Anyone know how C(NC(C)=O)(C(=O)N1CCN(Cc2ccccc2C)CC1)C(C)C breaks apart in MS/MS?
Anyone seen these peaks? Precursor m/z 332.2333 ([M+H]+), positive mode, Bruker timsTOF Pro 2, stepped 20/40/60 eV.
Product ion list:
strong (>30%): 332.2337 [C19H30N3O2+] 191.1551 [C12H19N2+] 105.0701 [C8H9+]
medium (5-30%): 114.0916 [C6H12NO+] 103.0545 [C8H7+] 79.0544 [C6H7+] 77.0386 [C6H5+] 72.0808 [C4H10N+]
